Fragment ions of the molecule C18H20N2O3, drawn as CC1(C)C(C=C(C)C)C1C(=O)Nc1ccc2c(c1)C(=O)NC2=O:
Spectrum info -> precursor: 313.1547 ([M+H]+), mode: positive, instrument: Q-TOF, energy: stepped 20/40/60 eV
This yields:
m/z 313.1554,100 "C18H21N2O3+" / 123.1174,29 "C9H15+" / 203.0819,23 "C11H11N2O2+" / 161.0351,23 "C8H5N2O2+" / 69.0706,23 "C5H9+" / 103.0184,22 "C7H3O+" / 245.0930,19 "C13H13N2O3+" / 257.0927,19 "C14H13N2O3+" / 81.0706,19 "C6H9+" / 189.0298,18 "C9H5N2O3+" / 243.1132,14 "C14H15N2O2+" / 229.0978,9 "C13H13N2O2+" / 83.0863,8 "C6H11+" / 79.0551,7 "C6H7+" / 125.1330,6 "C9H17+" / 151.1122,6 "C10H15O+"
